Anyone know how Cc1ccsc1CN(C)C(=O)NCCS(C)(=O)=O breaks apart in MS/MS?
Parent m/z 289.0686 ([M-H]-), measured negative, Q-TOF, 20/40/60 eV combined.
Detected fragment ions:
tall (30-100%): m/z 93.0015
medium (5-30%): m/z 289.0688	140.0537	78.9859	77.9781
short (0-5%): m/z 183.0607	63.9627
Collision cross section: 165.9
